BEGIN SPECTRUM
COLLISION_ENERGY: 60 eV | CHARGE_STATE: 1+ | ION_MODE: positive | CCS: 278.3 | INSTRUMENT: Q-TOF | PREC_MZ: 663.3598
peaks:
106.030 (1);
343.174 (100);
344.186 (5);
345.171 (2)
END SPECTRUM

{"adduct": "[2M+Na]+", "formula": "C16H24N4O3", "fragments": "343.174 C16H24N4NaO3+", "smiles": "c1(=O)n(C)c(NCC2CCOC2C(C)(C)C)c(C#N)c(=O)n1C"}
